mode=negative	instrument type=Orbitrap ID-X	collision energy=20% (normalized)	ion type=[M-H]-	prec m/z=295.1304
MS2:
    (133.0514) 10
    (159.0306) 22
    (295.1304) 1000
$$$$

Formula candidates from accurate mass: C7H17F5N6O (-2.4 ppm), C15H16N6O (-3.0 ppm), C13H25ClO5 (-4.6 ppm); 16 CHNOPSFCl formulas within 5 ppm. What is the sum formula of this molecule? C15H16N6O. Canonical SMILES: Cn1nc2c(c1C(=O)Nc1ccc3ncnn3c1)CCCC2.
